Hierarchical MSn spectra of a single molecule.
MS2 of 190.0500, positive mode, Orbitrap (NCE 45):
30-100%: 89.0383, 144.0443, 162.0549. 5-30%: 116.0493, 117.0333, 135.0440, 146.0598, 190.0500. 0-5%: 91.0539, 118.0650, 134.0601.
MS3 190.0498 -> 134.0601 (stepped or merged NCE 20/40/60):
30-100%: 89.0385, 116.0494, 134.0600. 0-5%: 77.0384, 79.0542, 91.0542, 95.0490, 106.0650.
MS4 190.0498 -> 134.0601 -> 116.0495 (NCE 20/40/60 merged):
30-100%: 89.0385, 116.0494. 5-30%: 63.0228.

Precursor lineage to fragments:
C10H8NO3+ -(C2O2)-> C8H8NO+ -(H2O)-> C8H6N+
1. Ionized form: [M+H]+
2. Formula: C10H7NO3
3. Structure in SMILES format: O=C(O)c1cc2ccccc2c(=O)[nH]1
